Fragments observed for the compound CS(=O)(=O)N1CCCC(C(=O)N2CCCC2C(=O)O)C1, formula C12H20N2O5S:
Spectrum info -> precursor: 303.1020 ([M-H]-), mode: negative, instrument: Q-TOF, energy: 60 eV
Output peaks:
114.055 100 C5H8NO2-
93.996 43 CH4NO2S-
78.972 36 HNO2S-
78.985 20 CH3O2S-
63.961 7 O2S-
83.049 6 C5H7O-
153.104 6 C8H13N2O-
120.011 5 C3H6NO2S-
124.078 5 C7H10NO-
152.108 4 C9H14NO-
112.040 4 C5H6NO2-
162.060 3 C6H12NO2S-
121.068 2
104.988 2 C2H3NO2S-
